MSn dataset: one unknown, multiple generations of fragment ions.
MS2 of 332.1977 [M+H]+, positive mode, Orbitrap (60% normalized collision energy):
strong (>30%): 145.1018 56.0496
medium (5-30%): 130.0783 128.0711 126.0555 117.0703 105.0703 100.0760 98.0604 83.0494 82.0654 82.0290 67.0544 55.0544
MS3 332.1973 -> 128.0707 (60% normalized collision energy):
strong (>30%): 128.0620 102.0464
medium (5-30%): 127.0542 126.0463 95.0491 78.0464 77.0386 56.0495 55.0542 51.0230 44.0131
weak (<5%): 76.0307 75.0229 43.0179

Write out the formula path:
C18H26N3O3+ -(C12H16N2O)-> C6H10NO2+
{"formula": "C18H25N3O3", "smiles": "Cc1ccc2c(c1)C(NC(=O)NCC1CCC(C(N)=O)O1)C(C)C2"}
